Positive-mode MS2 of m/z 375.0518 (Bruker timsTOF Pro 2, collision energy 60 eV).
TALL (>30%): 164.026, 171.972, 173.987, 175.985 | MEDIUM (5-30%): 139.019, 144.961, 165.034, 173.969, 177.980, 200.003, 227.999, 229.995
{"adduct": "[M+H]+", "formula": "C15H16Cl2N2O5", "smiles": "COC(C)(C(=O)O)C(=O)NC1CCN(c2ccc(Cl)c(Cl)c2)C1=O"}
